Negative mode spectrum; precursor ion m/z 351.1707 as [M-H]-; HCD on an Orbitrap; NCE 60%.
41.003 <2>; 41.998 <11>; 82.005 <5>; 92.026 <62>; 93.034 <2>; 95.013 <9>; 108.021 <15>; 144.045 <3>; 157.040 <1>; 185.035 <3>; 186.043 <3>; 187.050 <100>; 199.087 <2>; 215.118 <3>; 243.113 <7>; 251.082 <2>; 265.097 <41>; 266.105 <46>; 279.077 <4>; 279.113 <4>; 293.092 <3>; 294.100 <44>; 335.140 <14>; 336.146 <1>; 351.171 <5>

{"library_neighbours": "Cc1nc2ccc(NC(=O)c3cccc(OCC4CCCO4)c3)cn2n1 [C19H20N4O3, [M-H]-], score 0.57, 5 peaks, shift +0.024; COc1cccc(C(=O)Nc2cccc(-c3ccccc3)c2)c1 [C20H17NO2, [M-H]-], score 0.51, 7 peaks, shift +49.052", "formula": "C21H24N2O3", "diagnostic_ions": "41.998 = cyanate", "groups": "amide; lactam; methoxy; benzene ring", "smiles": "N(C(=O)c1cccc(OC)c1)c1ccc2c(c1)CCC(=O)N2CC(C)C"}
